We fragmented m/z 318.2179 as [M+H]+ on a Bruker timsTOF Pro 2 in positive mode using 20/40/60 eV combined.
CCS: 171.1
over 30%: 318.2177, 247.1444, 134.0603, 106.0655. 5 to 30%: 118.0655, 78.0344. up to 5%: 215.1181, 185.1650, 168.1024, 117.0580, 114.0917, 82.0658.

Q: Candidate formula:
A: C18H27N3O2
Q: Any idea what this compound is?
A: 1-[(2S,4S)-4-methoxy-2-[(pyrrolidin-1-yl)methyl]pyrrolidin-1-yl]-3-(pyridin-2-yl)propan-1-one
Q: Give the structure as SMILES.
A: COC1CC(CN2CCCC2)N(C(=O)CCc2ccccn2)C1
